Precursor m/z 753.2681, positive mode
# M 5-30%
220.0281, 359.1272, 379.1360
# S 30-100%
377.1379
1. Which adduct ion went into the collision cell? [2M+H]+
2. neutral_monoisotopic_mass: 376.1302
3. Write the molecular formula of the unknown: C18H21ClN4O3
4. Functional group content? carboxylic acid; amide; benzene ring; piperidine; aryl chloride
5. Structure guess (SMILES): Cc1nc(C(=O)N2CCCCC2CCC(=O)O)nn1-c1ccccc1Cl
6. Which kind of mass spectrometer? Bruker timsTOF Pro 2
7. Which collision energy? 40 eV
8. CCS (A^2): 264.0
